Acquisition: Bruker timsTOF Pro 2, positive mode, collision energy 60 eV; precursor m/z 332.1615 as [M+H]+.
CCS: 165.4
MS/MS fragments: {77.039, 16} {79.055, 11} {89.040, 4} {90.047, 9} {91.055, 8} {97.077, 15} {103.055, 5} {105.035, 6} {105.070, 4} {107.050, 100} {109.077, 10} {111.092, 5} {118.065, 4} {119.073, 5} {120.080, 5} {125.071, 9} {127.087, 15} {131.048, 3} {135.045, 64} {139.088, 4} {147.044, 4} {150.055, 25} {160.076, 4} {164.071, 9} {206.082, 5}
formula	C17H21N3O4
smiles	Cc1nn(C)c(C)c1OCC(=O)N(C)Cc1ccc(C(=O)O)cc1
name	4-({N-methyl-2-[(1,3,5-trimethyl-1H-pyrazol-4-yl)oxy]acetamido}methyl)benzoic acid
